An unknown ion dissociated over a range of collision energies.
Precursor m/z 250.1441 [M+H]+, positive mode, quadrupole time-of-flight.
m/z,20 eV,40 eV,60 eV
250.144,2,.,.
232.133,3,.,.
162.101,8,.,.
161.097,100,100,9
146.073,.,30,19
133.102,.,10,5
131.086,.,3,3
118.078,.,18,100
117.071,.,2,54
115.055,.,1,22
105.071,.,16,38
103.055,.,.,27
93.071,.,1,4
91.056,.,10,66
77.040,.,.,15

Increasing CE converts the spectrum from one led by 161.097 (C11H13O+) to one led by 118.078 (C9H10+).
Question: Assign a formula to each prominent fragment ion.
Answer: 161.097 C11H13O+; 146.073 C10H10O+; 118.078 C9H10+; 117.071 C9H9+; 115.055 C9H7+; 77.040 C6H5+
Question: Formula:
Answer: C14H19NO3
Question: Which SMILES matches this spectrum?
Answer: CC(C)(C)c1ccc(C(=O)NCCC(=O)O)cc1
